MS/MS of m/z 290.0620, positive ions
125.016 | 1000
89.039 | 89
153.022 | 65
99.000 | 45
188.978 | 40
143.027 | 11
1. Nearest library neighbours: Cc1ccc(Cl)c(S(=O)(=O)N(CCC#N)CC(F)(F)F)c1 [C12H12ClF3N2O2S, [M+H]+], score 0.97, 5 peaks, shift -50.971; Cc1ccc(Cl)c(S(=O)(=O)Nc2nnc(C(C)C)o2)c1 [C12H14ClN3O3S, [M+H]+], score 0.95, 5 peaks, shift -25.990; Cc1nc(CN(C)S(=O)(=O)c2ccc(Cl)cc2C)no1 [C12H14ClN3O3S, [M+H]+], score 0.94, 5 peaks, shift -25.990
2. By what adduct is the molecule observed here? [M+H]+
3. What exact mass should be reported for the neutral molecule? 289.0539
4. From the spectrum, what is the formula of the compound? C12H16ClNO3S
5. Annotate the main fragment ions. 188.978 C7H6ClO2S+, 125.016 C7H6Cl+, 89.039 C7H5+
6. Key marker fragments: 125.016 = chlorobenzyl
7. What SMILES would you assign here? Cc1ccc(S(=O)(=O)N2CCCC(O)C2)cc1Cl
8. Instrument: Bruker timsTOF Pro 2
9. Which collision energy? 40 eV
10. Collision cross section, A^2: 160.4
